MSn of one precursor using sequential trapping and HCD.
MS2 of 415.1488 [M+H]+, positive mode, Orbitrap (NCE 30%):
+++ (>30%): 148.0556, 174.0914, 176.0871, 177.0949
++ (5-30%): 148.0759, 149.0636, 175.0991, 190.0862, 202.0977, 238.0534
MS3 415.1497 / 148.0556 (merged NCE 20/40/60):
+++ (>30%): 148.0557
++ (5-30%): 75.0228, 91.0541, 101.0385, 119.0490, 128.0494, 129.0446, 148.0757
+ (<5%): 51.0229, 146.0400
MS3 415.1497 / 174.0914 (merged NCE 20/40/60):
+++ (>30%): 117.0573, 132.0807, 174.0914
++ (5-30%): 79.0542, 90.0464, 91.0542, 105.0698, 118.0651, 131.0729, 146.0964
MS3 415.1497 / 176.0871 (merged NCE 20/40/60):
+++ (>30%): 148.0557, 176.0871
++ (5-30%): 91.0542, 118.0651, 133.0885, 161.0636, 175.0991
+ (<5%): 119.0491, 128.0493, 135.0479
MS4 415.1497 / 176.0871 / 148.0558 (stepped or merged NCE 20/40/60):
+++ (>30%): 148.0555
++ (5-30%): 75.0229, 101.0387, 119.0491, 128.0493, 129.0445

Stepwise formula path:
C22H24FN2O3S+, minus C13H17NO3S gives C9H7FN+
C22H24FN2O3S+, minus C11H12FNO2S gives C11H12NO+
C22H24FN2O3S+, minus C11H13NO3S gives C11H11FN+, minus C2H4 gives C9H7FN+
- Chemical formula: C22H23FN2O3S
- Annotated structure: CC(=O)N1c2ccc(S(=O)(=O)N3CC4(CCC4)c4c(F)cccc43)cc2CC1C
